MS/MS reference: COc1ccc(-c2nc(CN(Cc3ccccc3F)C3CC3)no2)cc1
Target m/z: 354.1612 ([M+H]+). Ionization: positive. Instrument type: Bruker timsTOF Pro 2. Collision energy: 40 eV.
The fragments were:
strong (>30%): 109.045 [C7H6F+]
medium (5-30%): 135.044 178.103 [C11H13FN+]
